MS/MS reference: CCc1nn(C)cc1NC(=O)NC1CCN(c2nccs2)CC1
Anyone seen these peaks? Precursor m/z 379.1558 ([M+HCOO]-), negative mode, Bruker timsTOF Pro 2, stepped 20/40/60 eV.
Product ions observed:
**dominant** 333.150
**intermediate** 124.087	208.055
**minor** 109.064	182.075
